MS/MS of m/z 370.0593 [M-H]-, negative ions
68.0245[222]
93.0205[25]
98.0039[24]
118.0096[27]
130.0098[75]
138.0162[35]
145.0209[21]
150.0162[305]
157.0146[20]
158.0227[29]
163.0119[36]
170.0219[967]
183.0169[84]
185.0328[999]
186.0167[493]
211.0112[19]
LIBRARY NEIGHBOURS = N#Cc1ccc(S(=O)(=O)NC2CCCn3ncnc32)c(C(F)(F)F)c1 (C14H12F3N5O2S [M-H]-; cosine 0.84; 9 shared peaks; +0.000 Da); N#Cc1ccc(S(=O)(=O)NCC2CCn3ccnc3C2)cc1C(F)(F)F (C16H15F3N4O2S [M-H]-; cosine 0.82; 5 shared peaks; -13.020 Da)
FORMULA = C14H12F3N5O2S
FRAGMENTS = 170.0219 C8H3F3N-, 150.0162 C8H2F2N-, 68.0245 C2H2N3-
GROUPS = nitrile; sulfonamide; benzene ring; trifluoromethyl
NAME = 4-cyano-N-{5H,6H,7H,8H-[1,2,4]triazolo[1,5-a]pyridin-8-yl}-3-(trifluoromethyl)benzene-1-sulfonamide
SMILES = N#Cc1ccc(S(=O)(=O)NC2CCCn3ncnc32)cc1C(F)(F)F
INSTRUMENT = Bruker timsTOF Pro 2
COLLISION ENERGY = 60 eV
CCS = 174.4
